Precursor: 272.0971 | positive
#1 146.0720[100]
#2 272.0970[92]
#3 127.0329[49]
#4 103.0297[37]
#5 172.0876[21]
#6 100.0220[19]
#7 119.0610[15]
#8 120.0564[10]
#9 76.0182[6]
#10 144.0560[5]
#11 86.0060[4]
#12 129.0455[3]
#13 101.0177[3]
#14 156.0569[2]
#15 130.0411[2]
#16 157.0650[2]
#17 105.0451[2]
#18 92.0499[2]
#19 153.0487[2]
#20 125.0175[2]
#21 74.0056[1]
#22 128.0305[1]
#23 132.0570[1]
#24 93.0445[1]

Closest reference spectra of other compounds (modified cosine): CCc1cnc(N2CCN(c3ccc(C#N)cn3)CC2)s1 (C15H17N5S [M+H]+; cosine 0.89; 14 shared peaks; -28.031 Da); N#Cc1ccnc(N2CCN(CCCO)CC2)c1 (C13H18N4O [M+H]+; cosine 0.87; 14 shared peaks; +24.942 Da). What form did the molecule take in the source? [M+H]+. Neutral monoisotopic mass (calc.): 271.0892. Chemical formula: C13H13N5S. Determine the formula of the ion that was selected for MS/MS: C13H14N5S+. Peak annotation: 172.0876 C10H10N3+; 146.0720 C8H8N3+; 144.0560 C8H6N3+; 127.0329 C5H7N2S+; 120.0564 C6H6N3+; 119.0610 C7H7N2+; 103.0297 C6H3N2+; 76.0182 C5H2N+. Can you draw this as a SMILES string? N#Cc1ccc(N2CCN(c3nccs3)CC2)nc1. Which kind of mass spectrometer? Bruker timsTOF Pro 2. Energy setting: 20/40/60 eV combined. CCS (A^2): 166.5.
